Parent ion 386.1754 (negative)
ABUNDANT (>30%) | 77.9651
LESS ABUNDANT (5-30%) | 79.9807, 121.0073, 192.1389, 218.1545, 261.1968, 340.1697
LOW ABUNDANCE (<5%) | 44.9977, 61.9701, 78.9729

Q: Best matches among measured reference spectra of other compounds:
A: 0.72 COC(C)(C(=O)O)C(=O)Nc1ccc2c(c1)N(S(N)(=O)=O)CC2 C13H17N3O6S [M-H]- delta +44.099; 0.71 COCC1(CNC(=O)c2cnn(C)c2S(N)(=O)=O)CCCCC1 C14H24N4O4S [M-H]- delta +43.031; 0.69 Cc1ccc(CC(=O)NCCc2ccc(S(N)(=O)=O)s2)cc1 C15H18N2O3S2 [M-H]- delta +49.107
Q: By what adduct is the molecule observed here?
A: [M+HCOO]-
Q: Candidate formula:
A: C16H27N3O3S
Q: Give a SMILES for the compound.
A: CC12CC3CC(C1)CC(C(=O)N1CCN(S(N)(=O)=O)CC1)(C3)C2
Q: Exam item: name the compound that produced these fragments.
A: 4-(3-methyladamantane-1-carbonyl)piperazine-1-sulfonamide
Q: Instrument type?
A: Orbitrap ID-X
Q: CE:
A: NCE 60%
